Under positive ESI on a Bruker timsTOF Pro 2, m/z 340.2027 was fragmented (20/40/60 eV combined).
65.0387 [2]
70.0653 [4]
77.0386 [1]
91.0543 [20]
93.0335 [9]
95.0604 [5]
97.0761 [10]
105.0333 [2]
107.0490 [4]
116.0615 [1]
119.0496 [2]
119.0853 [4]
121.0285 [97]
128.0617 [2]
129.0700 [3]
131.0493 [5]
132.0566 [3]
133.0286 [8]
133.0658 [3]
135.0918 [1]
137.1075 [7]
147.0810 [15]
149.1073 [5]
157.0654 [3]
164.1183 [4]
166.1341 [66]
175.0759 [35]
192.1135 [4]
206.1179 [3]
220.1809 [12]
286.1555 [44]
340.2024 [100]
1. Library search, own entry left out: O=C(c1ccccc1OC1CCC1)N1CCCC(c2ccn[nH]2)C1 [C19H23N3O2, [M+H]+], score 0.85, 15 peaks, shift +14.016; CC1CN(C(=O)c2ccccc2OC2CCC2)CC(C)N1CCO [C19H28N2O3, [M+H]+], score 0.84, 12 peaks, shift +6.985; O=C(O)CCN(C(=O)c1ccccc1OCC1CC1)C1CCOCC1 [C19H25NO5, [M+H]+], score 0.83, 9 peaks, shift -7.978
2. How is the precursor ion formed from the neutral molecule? [M+H]+
3. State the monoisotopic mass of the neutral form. 339.1947
4. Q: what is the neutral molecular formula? C20H25N3O2
5. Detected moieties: amide, benzene ring, piperidine, pyrazole
6. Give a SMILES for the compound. Cc1cc(C2CCCN(C(=O)c3ccccc3OC3CCC3)C2)n[nH]1
